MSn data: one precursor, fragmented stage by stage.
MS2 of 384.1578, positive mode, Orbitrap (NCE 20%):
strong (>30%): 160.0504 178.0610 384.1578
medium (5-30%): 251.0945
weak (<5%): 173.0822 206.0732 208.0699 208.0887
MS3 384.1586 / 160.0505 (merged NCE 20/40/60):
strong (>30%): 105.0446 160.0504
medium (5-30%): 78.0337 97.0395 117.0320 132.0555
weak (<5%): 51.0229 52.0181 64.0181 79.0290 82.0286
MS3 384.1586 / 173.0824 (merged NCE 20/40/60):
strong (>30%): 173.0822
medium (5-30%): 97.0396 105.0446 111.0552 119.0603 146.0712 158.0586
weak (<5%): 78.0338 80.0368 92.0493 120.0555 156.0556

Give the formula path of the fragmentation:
C20H23ClN5O+, minus C12H17ClN2 gives C8H6N3O+
C20H23ClN5O+, minus C11H14ClNO gives C9H9N4+
Selected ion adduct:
[M+H]+
Deduce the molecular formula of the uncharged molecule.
C20H22ClN5O
Structure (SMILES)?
Cc1ccc(Cl)cc1N1CCC(CNC(=O)c2c(C)nn3cccnc23)C1
